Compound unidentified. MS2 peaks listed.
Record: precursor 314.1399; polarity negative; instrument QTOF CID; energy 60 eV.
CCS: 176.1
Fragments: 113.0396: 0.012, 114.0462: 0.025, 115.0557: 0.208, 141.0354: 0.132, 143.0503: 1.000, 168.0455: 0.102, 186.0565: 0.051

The [M-H]- assignment implies a neutral mass of 314.1399 + 1.0073 = 315.1472 Da.
35 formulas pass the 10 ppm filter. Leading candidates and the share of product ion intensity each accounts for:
C18H21NO4 +0.4 ppm, 98%
C16H18FN5O -7.5 ppm, 98%
C14H17N7O2 +8.9 ppm, 98%
C18H22ClN3 -9.7 ppm, 95%
Both C18H21NO4 and C14H17N7O2 account for the product ions equally. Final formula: C18H21NO4 (+0.4 ppm, RDBE 9).
Main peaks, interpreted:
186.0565 C11H8NO2-, loss of C7H12O2
168.0455 C11H6NO-, loss of C7H14O3
143.0503 C10H7O-, loss of C8H13NO3
141.0354 C10H5O-, loss of C8H15NO3
115.0557 C9H7-, loss of C9H13NO4
Matched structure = 1-(3-hydroxynaphthalene-2-carbonyl)-4-(methoxymethyl)piperidin-4-ol, C18H21NO4, COCC1(O)CCN(C(=O)c2cc3ccccc3cc2O)CC1
